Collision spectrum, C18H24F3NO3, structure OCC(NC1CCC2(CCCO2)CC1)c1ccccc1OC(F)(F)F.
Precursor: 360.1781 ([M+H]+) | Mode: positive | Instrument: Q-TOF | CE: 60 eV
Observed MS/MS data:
65.040	2%
67.055	4% "C5H7+"
77.039	24%
79.055	24%
91.055	100%
93.071	24%
95.086	5% "C7H11+"
97.065	8% "C6H9O+"
109.045	2%
119.050	4%
121.102	7% "C9H13+"
CCS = 175.3
